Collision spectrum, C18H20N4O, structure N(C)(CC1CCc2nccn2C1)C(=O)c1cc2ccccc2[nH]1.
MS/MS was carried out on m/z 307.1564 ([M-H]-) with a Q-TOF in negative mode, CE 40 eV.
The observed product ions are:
Minor: 144.0443 211.0873 307.1568
Moderate: 115.0422 164.1188
Major: 116.0501 173.0720
Collision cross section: 177.8
